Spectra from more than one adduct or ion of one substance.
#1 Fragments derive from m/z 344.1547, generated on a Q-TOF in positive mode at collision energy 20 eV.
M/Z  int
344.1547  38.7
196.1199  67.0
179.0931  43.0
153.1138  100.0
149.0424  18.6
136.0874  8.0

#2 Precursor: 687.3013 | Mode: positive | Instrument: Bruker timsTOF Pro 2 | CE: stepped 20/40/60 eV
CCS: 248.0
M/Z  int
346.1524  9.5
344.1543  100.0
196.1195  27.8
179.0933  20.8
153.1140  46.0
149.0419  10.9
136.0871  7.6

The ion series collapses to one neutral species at 343.1474 from 344.1547 as [M+H]+, 343.1470 from 687.3013 as [2M+H]+.
- Neutral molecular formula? C17H21N5OS
- Annotate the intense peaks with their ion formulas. from the [M+H]+ precursor, 196.1199 C8H14N5O+, 179.0931 C8H11N4O+, 153.1138 C7H13N4+, 149.0424 C9H9S+, 136.0874 C7H10N3+
- Structure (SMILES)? O=C(NCc1nnc2n1CCCC2)NC1CCSc2ccccc21
- What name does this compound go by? 1-(3,4-dihydro-2H-1-benzothiopyran-4-yl)-3-({5H,6H,7H,8H-[1,2,4]triazolo[4,3-a]pyridin-3-yl}methyl)urea
